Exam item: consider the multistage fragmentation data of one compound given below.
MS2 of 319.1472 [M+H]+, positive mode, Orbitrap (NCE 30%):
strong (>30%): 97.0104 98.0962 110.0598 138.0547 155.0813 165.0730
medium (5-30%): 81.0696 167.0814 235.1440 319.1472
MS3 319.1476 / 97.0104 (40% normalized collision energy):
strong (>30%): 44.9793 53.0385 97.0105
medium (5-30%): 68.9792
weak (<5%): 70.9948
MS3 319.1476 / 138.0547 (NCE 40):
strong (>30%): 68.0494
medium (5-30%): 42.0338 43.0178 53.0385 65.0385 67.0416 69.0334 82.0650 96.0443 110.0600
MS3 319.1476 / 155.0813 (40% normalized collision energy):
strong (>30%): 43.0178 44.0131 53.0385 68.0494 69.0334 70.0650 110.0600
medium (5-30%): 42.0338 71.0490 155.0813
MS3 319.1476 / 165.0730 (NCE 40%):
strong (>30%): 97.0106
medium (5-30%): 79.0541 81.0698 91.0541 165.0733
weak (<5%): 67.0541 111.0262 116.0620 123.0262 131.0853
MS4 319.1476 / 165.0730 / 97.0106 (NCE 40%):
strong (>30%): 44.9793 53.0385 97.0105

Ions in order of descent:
C17H23N2O2S+, minus C12H18N2O2 gives C5H5S+
C17H23N2O2S+, minus C10H15NS gives C7H8NO2+
C17H23N2O2S+, minus C10H12S gives C7H11N2O2+
C17H23N2O2S+, minus C7H10N2O2 gives C10H13S+, minus C5H8 gives C5H5S+
Formula: C17H22N2O2S
Smiles: c1ccsc1C1(CNC(=O)Cc2c(C)noc2C)CCCC1
